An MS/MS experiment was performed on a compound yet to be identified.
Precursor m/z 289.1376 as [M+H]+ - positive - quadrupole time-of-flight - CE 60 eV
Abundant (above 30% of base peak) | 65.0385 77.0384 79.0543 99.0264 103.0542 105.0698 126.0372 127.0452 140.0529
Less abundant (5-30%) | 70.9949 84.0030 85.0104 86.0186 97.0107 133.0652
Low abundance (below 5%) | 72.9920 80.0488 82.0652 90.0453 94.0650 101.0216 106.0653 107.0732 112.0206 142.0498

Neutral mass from [M+H]+: 289.1376 - 1.0073 = 288.1303 Da.
Note: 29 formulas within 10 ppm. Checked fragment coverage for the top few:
C13H21FN2O2S -1.6 ppm, 98%
C16H20N2OS +2.4 ppm, 98%
C9H17FN8S +7.7 ppm, 94%
C13H24N2OS2 -9.3 ppm, 87%
Coverage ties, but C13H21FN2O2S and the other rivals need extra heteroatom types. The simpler C16H20N2OS is right (+2.4 ppm; RDBE 8).
Here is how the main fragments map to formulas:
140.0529 C7H10NS+, loss of C9H11NO
133.0652 C9H9O+, loss of C7H12N2S
127.0452 C6H9NS+, loss of C10H12NO
126.0372 C6H8NS+, loss of C10H13NO
105.0698 C8H9+, loss of C8H12N2OS
103.0542 C8H7+, loss of C8H14N2OS
97.0107 C5H5S+, loss of C11H16N2O
79.0543 C6H7+, loss of C10H14N2OS
77.0384 C6H5+, loss of C10H16N2OS; phenyl
ID: c1cc(CC)ccc1C(=O)NCCc1sc(C)nc1C  FORMULA: C16H20N2OS
